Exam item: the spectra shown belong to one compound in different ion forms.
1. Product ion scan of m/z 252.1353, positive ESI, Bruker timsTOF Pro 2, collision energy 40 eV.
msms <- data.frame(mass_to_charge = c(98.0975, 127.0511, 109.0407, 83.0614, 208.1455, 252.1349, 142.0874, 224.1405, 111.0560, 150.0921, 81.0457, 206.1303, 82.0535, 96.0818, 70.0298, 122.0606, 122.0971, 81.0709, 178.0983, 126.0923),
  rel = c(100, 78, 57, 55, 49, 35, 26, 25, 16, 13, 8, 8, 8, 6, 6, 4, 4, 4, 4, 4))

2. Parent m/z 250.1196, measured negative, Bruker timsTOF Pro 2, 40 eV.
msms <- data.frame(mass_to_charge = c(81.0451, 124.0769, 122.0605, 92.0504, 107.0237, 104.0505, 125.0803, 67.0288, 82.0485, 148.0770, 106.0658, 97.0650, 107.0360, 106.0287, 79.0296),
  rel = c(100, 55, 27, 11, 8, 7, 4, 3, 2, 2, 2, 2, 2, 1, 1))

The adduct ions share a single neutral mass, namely 251.1280 from 252.1353 as [M+H]+, 251.1269 from 250.1196 as [M-H]-.
{"formula": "C12H17N3O3", "fragments": "from the [M-H]- precursor, 124.0769 C7H10NO-, 122.0605 C7H8NO-, 107.0237 C5H3N2O-, 92.0504 C6H6N-, 81.0451 C4H5N2-", "smiles": "CC1CCCN(C(=O)c2cncn2C)C1C(=O)O", "name": "3-methyl-1-(1-methyl-1H-imidazole-5-carbonyl)piperidine-2-carboxylic acid"}
